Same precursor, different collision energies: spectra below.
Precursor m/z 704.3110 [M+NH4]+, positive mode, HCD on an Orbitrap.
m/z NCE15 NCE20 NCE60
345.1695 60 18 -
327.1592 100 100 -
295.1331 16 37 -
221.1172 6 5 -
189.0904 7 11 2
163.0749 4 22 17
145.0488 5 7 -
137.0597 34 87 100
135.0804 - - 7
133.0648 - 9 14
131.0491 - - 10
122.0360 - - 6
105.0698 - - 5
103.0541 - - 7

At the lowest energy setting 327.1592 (C20H23O4+) is the base peak; at the highest, 137.0597 (C8H9O2+) is.
Neutral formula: C32H46O16. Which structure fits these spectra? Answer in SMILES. COc1cc(CC(COC2OC(CO)C(O)C(O)C2O)C(COC2OC(CO)C(O)C(O)C2O)Cc2ccc(O)c(OC)c2)ccc1O. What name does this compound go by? Secoisolariciresinol diglucoside. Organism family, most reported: Linaceae.
